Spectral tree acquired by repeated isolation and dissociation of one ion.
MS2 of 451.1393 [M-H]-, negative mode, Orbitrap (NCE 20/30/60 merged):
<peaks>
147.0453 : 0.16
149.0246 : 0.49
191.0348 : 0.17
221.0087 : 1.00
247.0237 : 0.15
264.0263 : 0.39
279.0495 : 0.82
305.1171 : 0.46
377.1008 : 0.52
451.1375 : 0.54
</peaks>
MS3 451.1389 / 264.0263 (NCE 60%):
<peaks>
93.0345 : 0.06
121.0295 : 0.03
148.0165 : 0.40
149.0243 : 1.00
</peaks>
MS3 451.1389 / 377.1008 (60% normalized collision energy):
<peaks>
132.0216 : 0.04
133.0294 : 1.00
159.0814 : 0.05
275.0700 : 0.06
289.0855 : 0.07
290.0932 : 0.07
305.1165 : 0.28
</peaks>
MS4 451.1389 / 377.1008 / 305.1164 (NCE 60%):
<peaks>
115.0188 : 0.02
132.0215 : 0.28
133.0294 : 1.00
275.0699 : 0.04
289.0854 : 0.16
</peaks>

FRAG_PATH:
C25H23O8-, minus C13H15O gives C12H8O7-
C25H23O8-, minus C3H6O2 gives C22H17O6-, minus C2O3 gives C20H17O3-
{"formula": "C25H24O8", "smiles": "C1(OC)=C(c2ccc(O)c(O)c2)C(Cc2ccc3c(c2)C=CC(C)(C)O3)(C(=O)OC)OC1=O"}
